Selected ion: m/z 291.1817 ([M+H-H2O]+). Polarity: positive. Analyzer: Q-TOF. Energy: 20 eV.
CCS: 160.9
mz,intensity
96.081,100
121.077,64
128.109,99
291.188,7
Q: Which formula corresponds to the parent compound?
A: C15H24N4O3
Q: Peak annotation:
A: 121.077 C7H9N2+; 96.081 C6H10N+
Q: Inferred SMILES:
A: COCC1(O)CCN(C(=O)NC2CCc3cn[nH]c3C2)CC1
Q: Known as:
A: 4-hydroxy-4-(methoxymethyl)-N-(4,5,6,7-tetrahydro-1H-indazol-6-yl)piperidine-1-carboxamide
